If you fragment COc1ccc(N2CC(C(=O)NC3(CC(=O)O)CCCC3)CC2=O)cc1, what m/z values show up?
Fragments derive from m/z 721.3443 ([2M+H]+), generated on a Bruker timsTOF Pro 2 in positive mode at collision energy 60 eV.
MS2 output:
intense (30-100%): [136.076 [C8H10NO+]]
moderate (5-30%): [100.040 [C4H6NO2+] 109.066 [C7H9O+] 217.098 [C12H13N2O2+] 226.107 [C11H16NO4+] 235.109 [C12H15N2O3+] 301.155 [C17H21N2O3+] 361.176 [C19H25N2O5+]]
faint (0-5%): [81.070 [C6H9+] 84.081 [C5H10N+] 166.085 [C9H12NO2+] 190.086 [C11H12NO2+] 236.094 [C12H14NO4+]]
CCS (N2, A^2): 270.0
